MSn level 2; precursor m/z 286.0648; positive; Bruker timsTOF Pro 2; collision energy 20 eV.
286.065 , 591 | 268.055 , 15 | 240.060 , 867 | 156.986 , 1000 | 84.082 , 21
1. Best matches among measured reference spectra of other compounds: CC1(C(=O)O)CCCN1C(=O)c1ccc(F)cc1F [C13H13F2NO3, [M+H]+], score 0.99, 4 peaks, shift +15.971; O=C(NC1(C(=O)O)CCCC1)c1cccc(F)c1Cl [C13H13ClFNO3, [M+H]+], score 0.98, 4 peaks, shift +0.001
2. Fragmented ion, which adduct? [M+H]+
3. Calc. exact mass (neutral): 285.0568
4. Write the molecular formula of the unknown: C13H13ClFNO3
5. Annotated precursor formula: C13H14ClFNO3+
6. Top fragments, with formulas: 240.060 C12H12ClFNO+, 156.986 C7H3ClFO+
7. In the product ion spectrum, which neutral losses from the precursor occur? CH2O2 (formic acid (or H2O + CO)) to 240.060
8. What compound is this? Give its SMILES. CC1(C(=O)O)CCN(C(=O)c2cc(Cl)ccc2F)C1
